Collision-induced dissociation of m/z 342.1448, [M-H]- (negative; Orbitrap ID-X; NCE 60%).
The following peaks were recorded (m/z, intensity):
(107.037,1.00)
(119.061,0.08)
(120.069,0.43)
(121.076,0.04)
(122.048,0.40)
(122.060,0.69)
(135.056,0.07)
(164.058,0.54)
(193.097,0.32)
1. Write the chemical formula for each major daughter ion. 164.058 C8H8N2O2-; 122.060 C7H8NO-; 107.037 C6H5NO-
2. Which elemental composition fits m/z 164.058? C8H8N2O2-
3. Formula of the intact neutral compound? C18H21N3O4
4. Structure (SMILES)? CCOC(=O)c1cc(NC(=O)Nc2cccc(OC)c2)c(C)nc1C
